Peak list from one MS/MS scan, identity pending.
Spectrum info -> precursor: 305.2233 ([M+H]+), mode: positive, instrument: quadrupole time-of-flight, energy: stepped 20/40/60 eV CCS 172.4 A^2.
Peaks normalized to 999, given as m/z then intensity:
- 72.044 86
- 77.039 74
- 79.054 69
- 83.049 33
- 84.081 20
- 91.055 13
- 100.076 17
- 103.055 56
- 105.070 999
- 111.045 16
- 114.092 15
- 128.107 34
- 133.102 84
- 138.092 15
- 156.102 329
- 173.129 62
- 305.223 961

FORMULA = C18H28N2O2
GROUPS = amide; secondary amine; benzene ring
SMILES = CC(Cc1ccccc1C)NCC1CCC(C(=O)N(C)C)O1
NAME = N,N-dimethyl-5-({[1-(2-methylphenyl)propan-2-yl]amino}methyl)oxolane-2-carboxamide
